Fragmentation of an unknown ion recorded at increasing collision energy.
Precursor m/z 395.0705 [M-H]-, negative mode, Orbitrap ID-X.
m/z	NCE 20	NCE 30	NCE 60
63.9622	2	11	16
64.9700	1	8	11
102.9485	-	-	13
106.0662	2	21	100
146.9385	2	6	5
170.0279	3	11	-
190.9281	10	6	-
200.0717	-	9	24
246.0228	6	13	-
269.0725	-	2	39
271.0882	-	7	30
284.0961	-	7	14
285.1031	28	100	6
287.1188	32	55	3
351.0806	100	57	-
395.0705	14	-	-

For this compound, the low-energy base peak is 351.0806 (C19H15N2O3S-) and the high-energy base peak is 106.0662 (C7H8N-).
Q: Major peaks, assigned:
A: 351.0806 C19H15N2O3S-, 246.0228 C12H8NO3S-, 170.0279 C7H8NO2S-, 106.0662 C7H8N-, 64.9700 HO2S-, 63.9622 O2S-
Q: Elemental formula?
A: C20H16N2O5S
Q: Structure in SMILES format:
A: CN1C(=O)c2cccc3c(S(=O)(=O)N(C)c4ccccc4C(=O)O)ccc1c23
